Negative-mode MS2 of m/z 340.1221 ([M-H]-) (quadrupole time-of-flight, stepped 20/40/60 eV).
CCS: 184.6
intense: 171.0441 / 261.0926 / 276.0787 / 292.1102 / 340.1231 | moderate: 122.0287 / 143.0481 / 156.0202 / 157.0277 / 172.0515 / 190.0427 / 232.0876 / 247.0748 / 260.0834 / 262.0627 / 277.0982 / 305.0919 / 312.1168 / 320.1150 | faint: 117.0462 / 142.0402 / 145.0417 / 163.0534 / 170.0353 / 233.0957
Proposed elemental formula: C17H16FN5O2. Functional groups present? amide, methoxy, benzene ring, aryl fluoride. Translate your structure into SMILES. COCc1cccc(C(=O)Nc2cc(-n3nnnc3C)ccc2F)c1.
